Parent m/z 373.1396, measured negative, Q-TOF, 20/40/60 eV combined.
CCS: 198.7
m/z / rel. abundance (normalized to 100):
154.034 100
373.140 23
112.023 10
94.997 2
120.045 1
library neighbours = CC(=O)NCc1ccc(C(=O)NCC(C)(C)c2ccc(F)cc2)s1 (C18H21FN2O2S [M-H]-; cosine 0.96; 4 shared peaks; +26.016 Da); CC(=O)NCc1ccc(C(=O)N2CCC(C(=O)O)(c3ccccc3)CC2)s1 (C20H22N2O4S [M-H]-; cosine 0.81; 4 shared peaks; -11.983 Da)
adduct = [M-H]-
neutral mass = 374.1464
formula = C20H23FN2O2S
fragments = 154.034 C7H8NOS-
rdbe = 10
smiles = CC(=O)NCc1ccc(C(=O)NCC2(c3ccc(F)cc3)CCCC2)s1
